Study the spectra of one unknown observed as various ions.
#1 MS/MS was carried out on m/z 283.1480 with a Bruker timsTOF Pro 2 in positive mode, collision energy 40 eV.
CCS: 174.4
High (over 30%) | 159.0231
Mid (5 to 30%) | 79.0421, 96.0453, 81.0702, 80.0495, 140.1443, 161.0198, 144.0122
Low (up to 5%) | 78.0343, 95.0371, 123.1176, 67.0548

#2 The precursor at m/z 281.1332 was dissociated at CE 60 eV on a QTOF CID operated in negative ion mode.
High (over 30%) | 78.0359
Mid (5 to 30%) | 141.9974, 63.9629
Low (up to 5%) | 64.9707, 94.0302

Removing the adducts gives 282.1407 from 283.1480 as [M+H]+; 282.1405 from 281.1332 as [M-H]-.
Predicted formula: C14H22N2O2S. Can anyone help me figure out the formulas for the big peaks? from the [M+H]+ precursor, 144.0122 C5H6NO2S+, 140.1443 C9H18N+, 81.0702 C6H9+, 80.0495 C5H6N+, 79.0421 C5H5N+. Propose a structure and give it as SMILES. N(CC1CCCCCCC1)S(=O)(=O)c1cccnc1.
